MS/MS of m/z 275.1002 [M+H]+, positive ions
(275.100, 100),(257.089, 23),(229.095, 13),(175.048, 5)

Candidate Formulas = C12H13F3N2O2 (0.0 ppm), C8H19ClN2O6 (-0.9 ppm), C10H18N4OS2 (+2.6 ppm); 15 CHNOPSFCl formulas within 5 ppm
Formula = C12H13F3N2O2
Fragments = 257.089 C12H12F3N2O+; 229.095 C11H12F3N2+; 175.048 C7H6F3N2+
Smiles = O=C(O)C1CCN(c2ccc(C(F)(F)F)cn2)CC1
Instrument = Orbitrap ID-X
Collision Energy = NCE 20%
